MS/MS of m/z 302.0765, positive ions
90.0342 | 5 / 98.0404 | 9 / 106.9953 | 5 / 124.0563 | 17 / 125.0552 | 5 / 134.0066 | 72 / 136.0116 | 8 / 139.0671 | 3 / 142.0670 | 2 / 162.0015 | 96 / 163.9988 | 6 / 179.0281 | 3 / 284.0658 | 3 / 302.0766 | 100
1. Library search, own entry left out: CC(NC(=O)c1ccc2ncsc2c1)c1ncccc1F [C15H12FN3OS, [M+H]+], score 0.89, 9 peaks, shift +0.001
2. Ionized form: [M+H]+
3. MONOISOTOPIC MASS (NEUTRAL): 301.0685
4. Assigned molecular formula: C15H12FN3OS
5. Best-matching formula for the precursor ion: C15H13FN3OS+
6. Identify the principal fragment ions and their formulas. 284.0658 C15H11FN3S+; 179.0281 C8H7N2OS+; 162.0015 C8H4NOS+; 139.0671 C7H8FN2+; 124.0563 C7H7FN+; 98.0404 C5H5FN+; 90.0342 C6H4N+
7. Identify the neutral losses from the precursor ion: H2O (water) to 284.0658
8. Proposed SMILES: CC(NC(=O)c1ccc2ncsc2c1)c1cncc(F)c1
9. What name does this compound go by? N-[(1S)-1-(5-fluoropyridin-3-yl)ethyl]-1,3-benzothiazole-6-carboxamide
10. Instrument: Bruker timsTOF Pro 2
11. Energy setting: stepped 20/40/60 eV
12. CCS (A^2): 175.9
